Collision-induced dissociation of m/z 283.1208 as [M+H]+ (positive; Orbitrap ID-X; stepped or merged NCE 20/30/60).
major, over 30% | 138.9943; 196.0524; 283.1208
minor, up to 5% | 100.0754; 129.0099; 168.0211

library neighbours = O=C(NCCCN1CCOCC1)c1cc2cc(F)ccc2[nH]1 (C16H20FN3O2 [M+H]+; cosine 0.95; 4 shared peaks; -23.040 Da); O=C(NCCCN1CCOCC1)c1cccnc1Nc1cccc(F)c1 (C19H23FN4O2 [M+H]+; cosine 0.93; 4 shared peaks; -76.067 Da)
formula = C14H19ClN2O2
smiles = O=C(NCCCN1CCOCC1)c1ccc(Cl)cc1
name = Eprobemide
